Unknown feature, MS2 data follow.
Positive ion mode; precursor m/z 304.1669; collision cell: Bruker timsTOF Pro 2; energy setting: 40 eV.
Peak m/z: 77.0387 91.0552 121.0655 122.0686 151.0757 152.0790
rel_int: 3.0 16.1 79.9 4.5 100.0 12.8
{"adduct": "[M+H]+", "diagnostic_ions": "121.0655 = methoxybenzyl, 91.0552 = benzyl/tropylium, 77.0387 = phenyl", "formula": "C16H21N3O3", "groups": "methoxy, tertiary amine, benzene ring, pyrrolidine", "smiles": "COc1ccc(CN2CCC(c3nc(C)no3)C2)c(OC)c1", "name": "5-{1-[(2,4-dimethoxyphenyl)methyl]pyrrolidin-3-yl}-3-methyl-1,2,4-oxadiazole"}
